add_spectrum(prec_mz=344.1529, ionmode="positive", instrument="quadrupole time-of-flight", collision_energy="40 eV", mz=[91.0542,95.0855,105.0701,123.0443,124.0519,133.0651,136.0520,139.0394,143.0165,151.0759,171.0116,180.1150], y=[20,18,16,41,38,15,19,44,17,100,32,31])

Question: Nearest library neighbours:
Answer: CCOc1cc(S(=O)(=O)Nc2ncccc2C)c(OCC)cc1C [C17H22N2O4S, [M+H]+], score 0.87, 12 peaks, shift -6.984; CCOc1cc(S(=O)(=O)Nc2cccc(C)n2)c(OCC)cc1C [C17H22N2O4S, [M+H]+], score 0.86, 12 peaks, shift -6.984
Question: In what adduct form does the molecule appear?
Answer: [M+H]+
Question: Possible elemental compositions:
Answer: C16H25NO5S (+0.8 ppm), C11H26ClN5O3S (+3.3 ppm), C17H26FNOS2 (+4.8 ppm); 49 CHNOPSFCl formulas within 10 ppm
Question: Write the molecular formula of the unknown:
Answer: C16H25NO5S
Question: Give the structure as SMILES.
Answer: CCOc1cc(S(=O)(=O)NCC2CCCO2)c(OCC)cc1C
